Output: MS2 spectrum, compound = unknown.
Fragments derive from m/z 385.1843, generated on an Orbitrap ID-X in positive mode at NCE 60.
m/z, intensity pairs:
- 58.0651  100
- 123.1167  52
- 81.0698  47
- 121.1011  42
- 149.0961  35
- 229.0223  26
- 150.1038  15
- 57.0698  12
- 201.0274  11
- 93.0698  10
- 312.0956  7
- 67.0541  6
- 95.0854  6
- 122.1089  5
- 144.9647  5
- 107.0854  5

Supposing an [M+H]+ ion, M works out to 385.1843 - 1.0073 = 384.1770 Da.
The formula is C19H33BrN2O (-1.6 ppm, RDBE 4).
So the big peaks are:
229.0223 C10H14BrO+, loss of C9H20N2
201.0274 C9H14Br+, loss of C10H20N2O
150.1038 C10H14O+, loss of C9H20BrN2
149.0961 C10H13O+, loss of C9H21BrN2
123.1167 C9H15+, loss of C10H19BrN2O
121.1011 C9H13+, loss of C10H21BrN2O
81.0698 C6H9+, loss of C13H25BrN2O
58.0651 C3H8N+, loss of C16H26BrNO
57.0698 C4H9+, loss of C15H25BrN2O; butyl cation
Record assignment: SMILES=CC1(C)CC(NC(=O)C23CCC(C)(C2Br)C3(C)C)CC(C)(C)N1; formula=C19H33BrN2O
